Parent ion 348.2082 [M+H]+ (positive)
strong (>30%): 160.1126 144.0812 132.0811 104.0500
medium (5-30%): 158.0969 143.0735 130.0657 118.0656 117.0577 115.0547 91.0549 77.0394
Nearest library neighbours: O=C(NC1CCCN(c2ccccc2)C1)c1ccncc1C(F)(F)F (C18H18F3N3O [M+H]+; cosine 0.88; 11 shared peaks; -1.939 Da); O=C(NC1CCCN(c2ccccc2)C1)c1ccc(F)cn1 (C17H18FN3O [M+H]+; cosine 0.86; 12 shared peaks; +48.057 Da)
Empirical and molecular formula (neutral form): C22H25N3O
Diagnostic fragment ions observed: 130.0657 = indolylmethyl (quinolinium), 77.0394 = phenyl
Suggested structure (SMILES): Cc1cccc2c(CC(=O)NC3CCCN(c4ccccc4)C3)c[nH]c12
Which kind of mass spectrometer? Bruker timsTOF Pro 2
Energy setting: 60 eV
Collision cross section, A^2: 192.3
